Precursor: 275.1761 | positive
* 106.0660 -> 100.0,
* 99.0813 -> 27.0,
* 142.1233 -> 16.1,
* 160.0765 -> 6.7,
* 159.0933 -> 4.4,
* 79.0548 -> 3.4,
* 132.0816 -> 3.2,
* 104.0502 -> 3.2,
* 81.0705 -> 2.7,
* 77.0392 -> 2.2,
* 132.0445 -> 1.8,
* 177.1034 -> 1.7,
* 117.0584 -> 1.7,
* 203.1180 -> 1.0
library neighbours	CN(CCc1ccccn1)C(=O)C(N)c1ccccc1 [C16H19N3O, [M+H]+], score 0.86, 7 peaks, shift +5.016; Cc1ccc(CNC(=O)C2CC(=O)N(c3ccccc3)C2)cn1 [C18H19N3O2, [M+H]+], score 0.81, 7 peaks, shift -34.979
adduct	[M+H]+
neutral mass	274.1681
formula	C16H22N2O2
groups	lactam; secondary amine; benzene ring
smiles	CC(NC1CCN(c2ccccc2)C1=O)C1CCCO1
instrument	Bruker timsTOF Pro 2
collision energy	40 eV
ccs	167.1
